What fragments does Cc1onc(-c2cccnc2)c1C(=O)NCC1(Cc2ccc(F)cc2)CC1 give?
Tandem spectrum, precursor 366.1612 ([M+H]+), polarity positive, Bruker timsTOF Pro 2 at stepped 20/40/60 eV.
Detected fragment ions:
     mass       int annotation
=============================
  78.0348         3
  79.0425         7
 105.0456         4
 109.0453        19    C7H6F+
 119.0246         2
 131.0611         4
 135.0603         4    C9H8F+
 145.0404        21
 147.0571         2
 159.0559         5
 163.0925         4  C11H12F+
 187.0508         6 C10H7N2O2+
 189.0665         2 C10H9N2O2+
 204.0774         8 C10H10N3O2+
 366.1620       100 C21H21FN3O2+
Ion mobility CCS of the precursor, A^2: 181.3
